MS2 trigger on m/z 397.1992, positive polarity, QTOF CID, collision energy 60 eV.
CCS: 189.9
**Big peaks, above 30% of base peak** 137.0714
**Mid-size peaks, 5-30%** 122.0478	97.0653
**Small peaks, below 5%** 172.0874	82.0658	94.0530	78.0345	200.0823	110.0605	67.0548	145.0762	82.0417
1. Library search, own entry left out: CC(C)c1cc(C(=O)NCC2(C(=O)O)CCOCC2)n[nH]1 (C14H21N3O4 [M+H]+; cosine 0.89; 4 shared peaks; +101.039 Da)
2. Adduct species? [M+H]+
3. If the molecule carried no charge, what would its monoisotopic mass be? 396.1910
4. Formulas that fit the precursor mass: C20H24N6O3 (+2.4 ppm), C15H30F2N6S2 (-5.6 ppm), C19H28N2O7 (+5.7 ppm); 84 CHNOPSFCl formulas within 10 ppm
5. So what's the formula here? C20H24N6O3
6. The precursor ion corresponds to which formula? C20H25N6O3+
7. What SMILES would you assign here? COC1(c2nc(-c3ccccn3)no2)CCN(C(=O)c2cc(C(C)C)[nH]n2)CC1
